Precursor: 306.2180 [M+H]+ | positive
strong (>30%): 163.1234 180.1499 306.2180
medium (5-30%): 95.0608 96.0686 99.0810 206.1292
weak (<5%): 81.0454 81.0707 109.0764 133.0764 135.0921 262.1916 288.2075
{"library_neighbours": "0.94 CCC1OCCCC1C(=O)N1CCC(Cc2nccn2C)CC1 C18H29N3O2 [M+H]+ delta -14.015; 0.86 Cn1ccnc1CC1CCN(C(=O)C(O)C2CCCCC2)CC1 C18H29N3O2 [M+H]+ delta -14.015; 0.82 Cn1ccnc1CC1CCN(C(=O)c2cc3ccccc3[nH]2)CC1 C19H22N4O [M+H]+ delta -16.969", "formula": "C17H27N3O2", "fragments": "206.1292 C11H16N3O+, 180.1499 C10H18N3+, 163.1234 C10H15N2+, 96.0686 C5H8N2+, 95.0608 C5H7N2+", "smiles": "CC1OCCCC1C(=O)N1CCC(Cc2nccn2C)CC1", "instrument": "Bruker timsTOF Pro 2", "collision_energy": "20/40/60 eV combined", "ccs": "173.1"}
